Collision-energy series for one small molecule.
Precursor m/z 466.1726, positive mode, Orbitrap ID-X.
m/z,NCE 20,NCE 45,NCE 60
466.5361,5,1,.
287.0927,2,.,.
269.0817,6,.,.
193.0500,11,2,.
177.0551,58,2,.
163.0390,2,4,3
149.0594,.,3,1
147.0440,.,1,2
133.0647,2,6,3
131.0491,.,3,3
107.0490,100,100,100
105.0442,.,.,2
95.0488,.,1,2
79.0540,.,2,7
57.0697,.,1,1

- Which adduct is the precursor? [M+NH4]+
- What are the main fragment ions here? 193.0500 C10H9O4+; 177.0551 C10H9O3+; 107.0490 C7H7O+
- Formula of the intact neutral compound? C22H24O10
- Based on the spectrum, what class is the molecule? Organic oxygen compounds > Organooxygen compounds > Carbohydrates and carbohydrate conjugates
- Classification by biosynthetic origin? Shikimates and Phenylpropanoids; Phenylpropanoids (C6-C3); Cinnamic acids and derivatives
- Give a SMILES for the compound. O=C(C=Cc1ccc(O)c(O)c1)OCc1ccccc1OC1OC(CO)C(O)C(O)C1O
- Library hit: populoside
